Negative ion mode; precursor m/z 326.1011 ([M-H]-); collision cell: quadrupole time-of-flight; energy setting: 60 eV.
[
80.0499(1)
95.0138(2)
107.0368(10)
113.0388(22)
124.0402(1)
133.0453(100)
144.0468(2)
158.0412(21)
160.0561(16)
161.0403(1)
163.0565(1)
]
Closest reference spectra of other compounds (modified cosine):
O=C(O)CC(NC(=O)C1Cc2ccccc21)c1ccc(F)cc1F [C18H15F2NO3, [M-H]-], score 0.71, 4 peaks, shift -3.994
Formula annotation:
C16H16F3NO3
Interpreted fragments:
158.0412 C10H5FN-, 133.0453 C9H6F-, 113.0388 C9H5-
Which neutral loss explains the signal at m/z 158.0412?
C6H10F2O3
Write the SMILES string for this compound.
O=C(O)C1CN(C(=O)C2CCc3cc(F)ccc32)CC1C(F)F
